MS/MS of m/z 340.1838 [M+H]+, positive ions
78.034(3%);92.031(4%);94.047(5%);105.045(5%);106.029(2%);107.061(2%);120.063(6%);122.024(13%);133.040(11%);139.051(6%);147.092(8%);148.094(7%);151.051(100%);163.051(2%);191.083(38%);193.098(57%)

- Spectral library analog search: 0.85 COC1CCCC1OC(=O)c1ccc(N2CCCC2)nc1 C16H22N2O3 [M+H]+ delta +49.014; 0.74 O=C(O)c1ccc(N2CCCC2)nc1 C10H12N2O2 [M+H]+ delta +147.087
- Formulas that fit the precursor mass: C12H29N5O2S2 (+0.8 ppm), C17H23F2N3O2 (+2.0 ppm), C12H23F6N3O (+5.9 ppm), C12H21F4N7 (-8.6 ppm), C16H31ClFNOS (-9.9 ppm); 33 CHNOPSFCl formulas within 10 ppm
- Proposed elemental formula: C17H23F2N3O2
- Mass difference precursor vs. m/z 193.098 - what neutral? C7H11F2N
- Structural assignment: O=C(OC1CCN(CC(F)F)CC1)c1ccc(N2CCCC2)nc1
- Instrument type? Bruker timsTOF Pro 2
- Collision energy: 60 eV
- CCS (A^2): 188.7
